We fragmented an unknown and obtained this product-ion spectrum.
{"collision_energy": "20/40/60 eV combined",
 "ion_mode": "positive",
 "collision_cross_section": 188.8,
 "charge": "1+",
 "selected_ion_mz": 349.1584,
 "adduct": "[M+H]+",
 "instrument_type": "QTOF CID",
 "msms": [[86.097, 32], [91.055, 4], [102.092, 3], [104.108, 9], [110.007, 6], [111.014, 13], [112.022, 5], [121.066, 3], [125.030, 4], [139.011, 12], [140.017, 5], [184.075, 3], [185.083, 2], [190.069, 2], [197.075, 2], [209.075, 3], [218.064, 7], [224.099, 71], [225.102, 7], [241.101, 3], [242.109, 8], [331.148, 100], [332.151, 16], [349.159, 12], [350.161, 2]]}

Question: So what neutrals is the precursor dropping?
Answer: H2O (water) to 331.148
Question: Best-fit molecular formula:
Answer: C18H24N2O3S
Question: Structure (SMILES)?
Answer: CCN(C(=O)Cc1csc(COc2ccc(C)cc2)n1)C(C)CO
